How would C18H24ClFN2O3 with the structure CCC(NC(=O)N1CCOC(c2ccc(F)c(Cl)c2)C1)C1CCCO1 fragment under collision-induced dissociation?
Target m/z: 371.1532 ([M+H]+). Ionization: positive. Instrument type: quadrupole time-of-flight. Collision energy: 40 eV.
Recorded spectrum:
70.0300 4 C3H4NO+
72.0456 4 C3H6NO+
95.0865 12 C7H11+
112.1132 3 C7H14N+
113.0970 12 C7H13O+
143.0067 5 C7H5ClF+
146.0533 3 C10H7F+
148.0566 4 C9H7FN+
157.0222 7 C8H7ClF+
163.0797 6 C10H10FN+
171.0269 7
172.0326 8 C8H8ClFN+
196.0330 4 C10H8ClFN+
198.0490 21 C10H10ClFN+
214.0436 4 C10H10ClFNO+
216.0596 100 C10H12ClFNO+
241.0545 2 C11H11ClFN2O+
242.0395 12
259.0646 3 C11H13ClFN2O2+
371.1545 2 C18H25ClFN2O3+
